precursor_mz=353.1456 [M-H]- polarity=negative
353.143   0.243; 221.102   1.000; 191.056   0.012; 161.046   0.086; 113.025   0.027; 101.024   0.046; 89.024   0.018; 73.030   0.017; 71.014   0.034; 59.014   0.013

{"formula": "C14H26O10", "precursor_ion": "C14H25O10-", "fragments": "221.102 C9H17O6-, 161.046 C6H9O5-, 101.024 C4H5O3-, 71.014 C3H3O2-", "neutral_losses": "C5H8O4 (an anhydropentose) to 221.102", "smiles": "CCCOC1OC(CO)C(O)C(O)C1OC1OCC(O)C(O)C1O", "instrument": "Orbitrap ID-X", "collision_energy": "20% (normalized)"}
